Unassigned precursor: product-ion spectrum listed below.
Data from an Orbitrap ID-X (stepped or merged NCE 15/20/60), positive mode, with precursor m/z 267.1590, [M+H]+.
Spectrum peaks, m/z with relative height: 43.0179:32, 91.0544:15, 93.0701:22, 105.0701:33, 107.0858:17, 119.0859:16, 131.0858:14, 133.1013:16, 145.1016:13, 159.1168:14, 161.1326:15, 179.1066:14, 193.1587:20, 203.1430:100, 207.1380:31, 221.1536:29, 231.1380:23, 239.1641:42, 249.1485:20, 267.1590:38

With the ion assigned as [M+H]+, the free molecule has mass 267.1590 - 1.0073 = 266.1517.
5 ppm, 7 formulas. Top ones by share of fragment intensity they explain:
C15H22O4 -0.3 ppm, 95%
C8H22N6O2S -2.9 ppm, 36%
C9H23N4O3P +3.6 ppm, 79%
C16H23FS +4.8 ppm, 36%
The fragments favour C15H22O4 (-0.3 ppm; RDBE 5).
Product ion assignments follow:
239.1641 C14H23O3+, loss of carbon monoxide (CO)
231.1380 C15H19O2+, loss of two waters (H4O2)
221.1536 C14H21O2+, loss of formic acid (or H2O + CO) (CH2O2)
207.1380 C13H19O2+, loss of C2H4O2
203.1430 C14H19O+, loss of CH4O3
105.0701 C8H9+, loss of C7H14O4
43.0179 C2H3O+, loss of C13H20O3
Metabolite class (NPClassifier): Terpenoids / Sesquiterpenoids
Final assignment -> Deoxyartemisinin, C15H22O4, CC1CCC2C(C)C(=O)OC3OC4(C)CCC1C32O4
